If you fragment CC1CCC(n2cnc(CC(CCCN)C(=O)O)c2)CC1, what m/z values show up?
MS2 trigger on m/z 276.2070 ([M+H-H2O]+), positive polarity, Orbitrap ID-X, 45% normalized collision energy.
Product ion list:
mz|norm. int. [%]|assignment
55.054|8|C4H7+
107.085|2|
135.092|2|C8H11N2+
162.103|14|C9H12N3+
180.113|100|C9H14N3O+
276.208|10|C16H26N3O+
